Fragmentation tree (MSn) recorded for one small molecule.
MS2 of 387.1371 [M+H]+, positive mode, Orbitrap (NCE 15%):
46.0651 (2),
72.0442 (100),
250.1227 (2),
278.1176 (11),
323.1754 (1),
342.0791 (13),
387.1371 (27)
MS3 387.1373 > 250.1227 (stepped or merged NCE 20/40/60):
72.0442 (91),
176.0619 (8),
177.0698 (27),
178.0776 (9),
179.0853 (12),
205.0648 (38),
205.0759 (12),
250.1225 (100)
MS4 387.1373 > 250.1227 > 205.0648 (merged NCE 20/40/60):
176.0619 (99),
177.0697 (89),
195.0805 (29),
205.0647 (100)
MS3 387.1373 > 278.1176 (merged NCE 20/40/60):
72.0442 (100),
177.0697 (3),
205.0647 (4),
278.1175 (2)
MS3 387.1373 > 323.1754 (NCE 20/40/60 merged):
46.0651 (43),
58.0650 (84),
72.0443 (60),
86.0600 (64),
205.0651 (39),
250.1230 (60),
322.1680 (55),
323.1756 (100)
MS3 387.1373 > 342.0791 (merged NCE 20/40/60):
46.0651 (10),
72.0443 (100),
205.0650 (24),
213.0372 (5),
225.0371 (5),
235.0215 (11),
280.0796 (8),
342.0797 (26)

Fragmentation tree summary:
C20H23N2O4S+ -(C3H7NO3S)-> C17H16NO+ -(C2H7N)-> C15H9O+
C20H23N2O4S+ -(C2H7NO2S)-> C18H16NO2+
C20H23N2O4S+ -(O2S)-> C20H23N2O2+
C20H23N2O4S+ -(C2H7N)-> C18H16NO4S+
{"formula": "C20H22N2O4S", "smiles": "CN(C)C(=O)C1c2ccccc2-c2ccccc2C(C(=O)N(C)C)S1(=O)=O"}
